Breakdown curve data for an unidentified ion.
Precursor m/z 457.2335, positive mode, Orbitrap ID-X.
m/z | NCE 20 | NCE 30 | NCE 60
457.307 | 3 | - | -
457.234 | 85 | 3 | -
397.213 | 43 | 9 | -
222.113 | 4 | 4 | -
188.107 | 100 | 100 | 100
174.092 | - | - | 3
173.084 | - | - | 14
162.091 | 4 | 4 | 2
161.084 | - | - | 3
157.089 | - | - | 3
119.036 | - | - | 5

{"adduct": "[M+H]+", "fragments": "397.213 C23H29N2O4+; 188.107 C12H14NO+; 173.084 C11H11NO+", "formula": "C25H32N2O6", "smiles": "CN1c2cc(OC)ccc2C23CCN4CC=CC(CC)(C(OC(C)=O)C(O)(C(=O)OC)C12)C43", "name": "Vindoline"}
